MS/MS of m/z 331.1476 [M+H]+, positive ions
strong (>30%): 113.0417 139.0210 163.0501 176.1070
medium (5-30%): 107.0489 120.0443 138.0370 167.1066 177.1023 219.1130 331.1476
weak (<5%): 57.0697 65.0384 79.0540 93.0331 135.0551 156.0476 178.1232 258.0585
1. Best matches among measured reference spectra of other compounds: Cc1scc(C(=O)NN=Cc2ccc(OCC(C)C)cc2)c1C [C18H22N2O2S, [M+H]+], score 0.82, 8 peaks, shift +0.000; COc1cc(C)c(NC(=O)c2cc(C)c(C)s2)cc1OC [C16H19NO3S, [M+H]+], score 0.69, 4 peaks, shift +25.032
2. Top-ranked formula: C18H22N2O2S
3. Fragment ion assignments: 219.1130 C12H15N2O2+, 177.1023 C10H13N2O+, 176.1070 C11H14NO+, 163.0501 C8H7N2O2+, 139.0210 C7H7OS+, 138.0370 C7H8NS+, 113.0417 C6H9S+, 107.0489 C7H7O+
4. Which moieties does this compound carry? amide; benzene ring; thiophene
5. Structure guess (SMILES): CCCCOc1cccc(C=NNC(=O)c2csc(C)c2C)c1
6. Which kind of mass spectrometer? Orbitrap ID-X
7. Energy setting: 30% (normalized)
